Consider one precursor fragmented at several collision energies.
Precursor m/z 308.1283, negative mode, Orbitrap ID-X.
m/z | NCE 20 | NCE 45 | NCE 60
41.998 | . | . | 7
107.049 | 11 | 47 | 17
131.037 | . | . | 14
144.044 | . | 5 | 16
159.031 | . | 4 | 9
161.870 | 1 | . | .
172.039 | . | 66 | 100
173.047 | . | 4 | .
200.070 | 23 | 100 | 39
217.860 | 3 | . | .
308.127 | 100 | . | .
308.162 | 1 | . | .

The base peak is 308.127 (C19H18NO3-) when the collision energy is low and 172.039 (C10H6NO2-) when it is high.
1. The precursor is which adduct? [M-H]-
2. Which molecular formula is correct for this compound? C19H19NO3
3. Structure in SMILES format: c12ccccc1[nH]c(O)c(CCCOCc1ccccc1)c2=O
